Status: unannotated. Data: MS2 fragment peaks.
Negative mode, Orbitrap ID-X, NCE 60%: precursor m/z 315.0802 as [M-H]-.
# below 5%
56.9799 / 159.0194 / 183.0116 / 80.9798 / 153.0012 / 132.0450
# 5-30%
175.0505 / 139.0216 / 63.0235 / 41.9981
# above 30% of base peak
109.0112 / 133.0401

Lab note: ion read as [M-H]-, so M = 315.0802 + 1.0073 = 316.0875 Da.
Mass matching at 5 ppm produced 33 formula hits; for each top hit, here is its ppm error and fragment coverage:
C11H17ClN6OS +0.5 ppm, 100%
C10H17N6O2PS +1.1 ppm, 100%
C16H16N2O3S -2.2 ppm, 100%
Parsimony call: C16H16N2O3S (-2.2 ppm, RDBE 10) beats C11H17ClN6OS, which covers the fragments equally but needs more heteroatom kinds.
Working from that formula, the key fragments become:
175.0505 C9H7N2O2-, loss of C7H8OS
139.0216 C7H7OS-, loss of C9H8N2O2
133.0401 C7H5N2O-, loss of C9H10O2S
109.0112 C6H5S-, loss of C10H10N2O3
41.9981 CNO-, loss of C15H15NO2S; cyanate
What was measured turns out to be CC(=O)Nc1cccc(NC(=O)c2cc3c(s2)CCOC3)c1, i.e. C16H16N2O3S.
